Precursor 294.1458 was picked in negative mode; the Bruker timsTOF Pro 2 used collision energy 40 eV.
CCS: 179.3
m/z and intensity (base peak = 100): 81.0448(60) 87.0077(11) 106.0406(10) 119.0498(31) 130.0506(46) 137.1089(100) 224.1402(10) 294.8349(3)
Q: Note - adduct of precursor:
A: [M-H]-
Q: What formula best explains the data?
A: C14H21N3O4
Q: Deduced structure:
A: Cc1c(C(=O)N2CCOC(C(=O)O)C2)cnn1C(C)(C)C
